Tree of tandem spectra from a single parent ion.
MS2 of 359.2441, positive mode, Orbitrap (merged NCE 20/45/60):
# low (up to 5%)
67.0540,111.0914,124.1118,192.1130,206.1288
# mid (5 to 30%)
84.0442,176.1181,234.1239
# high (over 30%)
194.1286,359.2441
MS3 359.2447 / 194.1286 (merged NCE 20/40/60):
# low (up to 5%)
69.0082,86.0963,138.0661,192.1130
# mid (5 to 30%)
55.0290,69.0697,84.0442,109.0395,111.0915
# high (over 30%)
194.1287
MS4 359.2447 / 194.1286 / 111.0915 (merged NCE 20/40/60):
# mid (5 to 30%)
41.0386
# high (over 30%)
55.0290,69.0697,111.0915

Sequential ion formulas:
C20H31N4O2+, minus C10H15NO gives C10H16N3O+
Q: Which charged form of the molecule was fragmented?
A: [M+H]+
Q: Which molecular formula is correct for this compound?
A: C20H30N4O2
Q: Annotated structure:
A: O=c1cc(C)nc(N2CCCCC2)n1CC(=O)NCCC1=CCCCC1
Q: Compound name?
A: N-[2-(CYCLOHEX-1-EN-1-YL)ETHYL]-2-[4-METHYL-6-OXO-2-(PIPERIDIN-1-YL)-1,6-DIHYDROPYRIMIDIN-1-YL]ACETAMIDE
